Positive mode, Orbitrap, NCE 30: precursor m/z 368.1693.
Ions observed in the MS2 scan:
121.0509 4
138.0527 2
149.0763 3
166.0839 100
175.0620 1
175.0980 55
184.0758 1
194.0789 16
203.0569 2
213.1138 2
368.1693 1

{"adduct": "[M+H]+", "formula": "C17H20F3N5O", "smiles": "Cn1cnc(-c2cccc(NC(=O)C3CCCN(CC(F)(F)F)C3)c2)n1"}
